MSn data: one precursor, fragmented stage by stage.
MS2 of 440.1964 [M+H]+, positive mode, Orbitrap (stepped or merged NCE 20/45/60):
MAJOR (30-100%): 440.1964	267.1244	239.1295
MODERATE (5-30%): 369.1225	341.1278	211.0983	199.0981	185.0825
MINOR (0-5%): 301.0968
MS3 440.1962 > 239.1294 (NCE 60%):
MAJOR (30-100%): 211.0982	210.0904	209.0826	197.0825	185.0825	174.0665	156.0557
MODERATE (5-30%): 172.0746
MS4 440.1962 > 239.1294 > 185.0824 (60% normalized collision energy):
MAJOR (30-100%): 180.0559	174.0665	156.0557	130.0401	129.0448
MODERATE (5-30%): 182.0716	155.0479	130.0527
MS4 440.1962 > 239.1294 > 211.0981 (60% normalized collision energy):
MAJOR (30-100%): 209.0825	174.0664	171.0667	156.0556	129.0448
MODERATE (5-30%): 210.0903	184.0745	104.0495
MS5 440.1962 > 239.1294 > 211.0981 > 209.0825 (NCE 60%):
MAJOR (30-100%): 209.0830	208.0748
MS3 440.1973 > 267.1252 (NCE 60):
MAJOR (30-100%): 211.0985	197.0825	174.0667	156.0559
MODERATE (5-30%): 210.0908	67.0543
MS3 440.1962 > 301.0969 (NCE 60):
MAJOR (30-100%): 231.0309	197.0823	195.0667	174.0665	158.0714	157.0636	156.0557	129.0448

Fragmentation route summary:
C22H27ClN7O+ -(C8H12ClN3O)-> C14H15N4+ -(C4H6)-> C10H9N4+
C22H27ClN7O+ -(C8H12ClN3O)-> C14H15N4+ -(C2H4)-> C12H11N4+ -(H2)-> C12H9N4+
C22H27ClN7O+ -(C8H13NO)-> C14H14ClN6+
Formula: C22H26ClN7O
Smiles: O=C(C1CCCN(c2ccc3[nH]c(C4(n5cc(Cl)cn5)CC4)nc3n2)C1)N1CCCC1
